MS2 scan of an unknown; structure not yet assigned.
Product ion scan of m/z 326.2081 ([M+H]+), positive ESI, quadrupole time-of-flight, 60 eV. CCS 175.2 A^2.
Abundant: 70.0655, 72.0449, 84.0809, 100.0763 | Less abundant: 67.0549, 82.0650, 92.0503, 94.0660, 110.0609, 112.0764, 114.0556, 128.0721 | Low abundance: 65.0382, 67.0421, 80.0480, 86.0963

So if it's [M+H]+, the molecule itself is 326.2081 - 1.0073 = 325.2008 Da.
Exam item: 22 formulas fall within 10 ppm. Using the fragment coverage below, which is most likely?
C16H27N3O4 +2.1 ppm, 68%
C10H28N7O3P +5.2 ppm, 64%
C14H24FN7O -5.6 ppm, 63%
Final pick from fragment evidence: C16H27N3O4, at +2.1 ppm, RDBE 5.
Main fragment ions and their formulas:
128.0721 C6H10NO2+, loss of C10H18N2O2
114.0556 C5H8NO2+, loss of C11H20N2O2
112.0764 C6H10NO+, loss of C10H18N2O3
100.0763 C5H10NO+, loss of C11H18N2O3
84.0809 C5H10N+, loss of C11H18N2O4; tetrahydropyridinium (piperidine type)
72.0449 C3H6NO+, loss of C13H22N2O3
70.0655 C4H8N+, loss of C12H20N2O4
Fragment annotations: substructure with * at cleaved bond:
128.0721 *C(=O)CN(C(*)=O)C1CC1
114.0556 *N(CC(=O)O)C1CC1
100.0763 *C(=O)N(CC)CC
84.0809 *C1CCCN(*)C1
Assigned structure CCN(CC)C(=O)N1CCCC(C(=O)N(CC(=O)O)C2CC2)C1; molecular formula C16H27N3O4.
